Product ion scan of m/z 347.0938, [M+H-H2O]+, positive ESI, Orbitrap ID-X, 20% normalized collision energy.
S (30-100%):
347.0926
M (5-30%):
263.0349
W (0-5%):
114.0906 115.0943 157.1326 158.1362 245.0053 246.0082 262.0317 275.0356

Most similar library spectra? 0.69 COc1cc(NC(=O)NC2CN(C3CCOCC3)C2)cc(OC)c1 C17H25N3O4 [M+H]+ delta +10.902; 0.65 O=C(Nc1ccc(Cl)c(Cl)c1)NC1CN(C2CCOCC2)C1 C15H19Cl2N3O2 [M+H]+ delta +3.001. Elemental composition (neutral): C21H17ClN2O2. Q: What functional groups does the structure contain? amide, benzene ring, pyridine, aryl chloride. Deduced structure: O=C(c1ccc(=O)n(Cc2ccccc2Cl)c1)N1CCc2ccccc21.
